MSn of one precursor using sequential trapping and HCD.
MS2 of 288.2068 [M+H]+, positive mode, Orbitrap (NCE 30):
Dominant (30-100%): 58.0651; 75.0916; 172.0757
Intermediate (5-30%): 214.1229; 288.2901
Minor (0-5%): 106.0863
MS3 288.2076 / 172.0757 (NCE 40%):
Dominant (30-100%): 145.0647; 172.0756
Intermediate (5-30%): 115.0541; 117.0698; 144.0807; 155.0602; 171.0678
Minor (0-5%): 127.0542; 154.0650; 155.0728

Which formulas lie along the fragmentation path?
C17H26N3O+, minus C6H16N2 gives C11H10NO+
FORMULA: C17H25N3O
SMILES: CC(C)Oc1ccc(-c2c[nH]cc2CN(C)CCN)cc1
